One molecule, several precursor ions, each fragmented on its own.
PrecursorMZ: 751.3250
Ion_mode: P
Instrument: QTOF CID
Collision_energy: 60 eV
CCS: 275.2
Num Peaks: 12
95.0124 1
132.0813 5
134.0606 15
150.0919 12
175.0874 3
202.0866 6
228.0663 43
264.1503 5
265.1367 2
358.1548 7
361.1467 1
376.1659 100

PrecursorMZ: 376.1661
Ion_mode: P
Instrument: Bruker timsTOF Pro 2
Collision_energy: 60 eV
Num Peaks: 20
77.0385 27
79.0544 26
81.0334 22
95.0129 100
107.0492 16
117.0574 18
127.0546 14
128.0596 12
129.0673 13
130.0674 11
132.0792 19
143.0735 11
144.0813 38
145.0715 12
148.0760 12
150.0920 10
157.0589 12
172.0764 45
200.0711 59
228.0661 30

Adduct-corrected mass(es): 375.1589 from 751.3250 as [2M+H]+; 375.1588 from 376.1661 as [M+H]+.
Formula:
C22H21N3O3
What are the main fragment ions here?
from the [M+H]+ precursor, 228.0661 C13H10NO3+, 200.0711 C12H10NO2+, 172.0764 C11H10NO+, 144.0813 C10H10N+, 95.0129 C5H3O2+
Best-matching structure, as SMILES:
Cc1ccc(C(=O)Nc2cccc3c2CCN3C)cc1NC(=O)c1ccco1
